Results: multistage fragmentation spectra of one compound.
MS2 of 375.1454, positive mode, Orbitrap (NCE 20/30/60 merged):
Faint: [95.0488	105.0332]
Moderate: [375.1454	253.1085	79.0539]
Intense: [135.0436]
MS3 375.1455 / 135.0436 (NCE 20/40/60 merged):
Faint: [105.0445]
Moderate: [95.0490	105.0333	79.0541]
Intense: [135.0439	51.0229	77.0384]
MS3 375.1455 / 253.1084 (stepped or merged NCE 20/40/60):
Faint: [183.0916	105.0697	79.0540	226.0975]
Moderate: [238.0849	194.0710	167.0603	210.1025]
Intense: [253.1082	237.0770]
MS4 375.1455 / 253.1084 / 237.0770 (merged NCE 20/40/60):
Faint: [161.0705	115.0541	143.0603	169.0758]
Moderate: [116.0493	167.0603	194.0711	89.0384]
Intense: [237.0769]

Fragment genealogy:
C21H19N4O3+, minus C13H12N4O gives C8H7O2+
C21H19N4O3+, minus C7H6O2 gives C14H13N4O+, minus CH4 gives C13H9N4O+
Adduct: [M+H]+
Formula: C21H18N4O3
Smiles: Cc1ccc(-c2ccc3nn(Cc4ccc5c(c4)OCO5)c(=O)n3n2)cc1C
